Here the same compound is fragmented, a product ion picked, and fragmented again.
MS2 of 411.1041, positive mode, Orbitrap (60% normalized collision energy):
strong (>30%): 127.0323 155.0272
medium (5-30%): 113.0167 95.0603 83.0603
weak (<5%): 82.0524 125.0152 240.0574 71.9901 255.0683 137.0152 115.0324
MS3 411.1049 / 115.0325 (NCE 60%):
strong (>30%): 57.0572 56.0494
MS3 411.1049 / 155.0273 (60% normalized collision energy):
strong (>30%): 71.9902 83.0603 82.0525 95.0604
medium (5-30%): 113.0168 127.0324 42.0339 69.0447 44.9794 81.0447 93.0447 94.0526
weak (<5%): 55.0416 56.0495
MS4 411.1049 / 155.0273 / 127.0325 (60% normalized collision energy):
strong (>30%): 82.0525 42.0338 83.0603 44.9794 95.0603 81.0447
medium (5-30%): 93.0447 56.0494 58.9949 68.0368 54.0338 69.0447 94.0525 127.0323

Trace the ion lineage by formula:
C21H20ClN4OS+, minus C17H13ClN2O gives C4H7N2S+
C21H20ClN4OS+, minus C15H13ClN2 gives C6H7N2OS+, minus CO gives C5H7N2S+
Which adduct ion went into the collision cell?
[M+H]+
Empirical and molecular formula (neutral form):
C21H19ClN4OS
SMILES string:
Cn1ccnc1SCC(=O)N1N=C(c2ccccc2)CC1c1ccc(Cl)cc1
